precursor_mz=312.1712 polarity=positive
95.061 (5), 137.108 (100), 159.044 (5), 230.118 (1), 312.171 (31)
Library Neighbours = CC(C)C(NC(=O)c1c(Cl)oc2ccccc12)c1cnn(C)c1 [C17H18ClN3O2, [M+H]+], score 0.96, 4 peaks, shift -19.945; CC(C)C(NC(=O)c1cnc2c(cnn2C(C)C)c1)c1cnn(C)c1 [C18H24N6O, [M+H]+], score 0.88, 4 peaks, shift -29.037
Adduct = [M+H]+
Neutral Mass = 311.1634
Candidate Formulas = C12H27Cl2N5 (-1.4 ppm), C18H21N3O2 (+1.8 ppm), C15H25ClF3N (+3.7 ppm); 26 CHNOPSFCl formulas within 10 ppm
Formula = C18H21N3O2
Fragments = 159.044 C10H7O2+, 137.108 C8H13N2+, 95.061 C5H7N2+
Name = 7-methyl-N-[2-methyl-1-(1-methyl-1H-pyrazol-4-yl)propyl]-1-benzofuran-3-carboxamide
Smiles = Cc1cccc2c(C(=O)NC(c3cnn(C)c3)C(C)C)coc12
Instrument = Bruker timsTOF Pro 2
Collision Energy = 20 eV
Ccs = 185.4
